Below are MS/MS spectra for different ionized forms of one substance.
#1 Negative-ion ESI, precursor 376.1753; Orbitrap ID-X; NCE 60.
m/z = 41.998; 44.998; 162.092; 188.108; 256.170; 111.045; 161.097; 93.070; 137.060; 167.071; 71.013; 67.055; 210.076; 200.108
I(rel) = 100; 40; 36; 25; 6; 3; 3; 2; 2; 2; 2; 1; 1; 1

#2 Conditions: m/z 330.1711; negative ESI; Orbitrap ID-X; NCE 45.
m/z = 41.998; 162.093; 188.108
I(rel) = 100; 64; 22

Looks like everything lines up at 331.1771 from 376.1753 as [M+HCOO]-; 331.1784 from 330.1711 as [M-H]- neutral.
formula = C19H25NO4
fragments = from the [M-H]- precursor, 188.108 C12H14NO-, 162.093 C10H12NO-, 41.998 CNO-
smiles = CC(C)c1ccccc1C(=O)NC1CCOC2(C1)CC(C(=O)O)C2
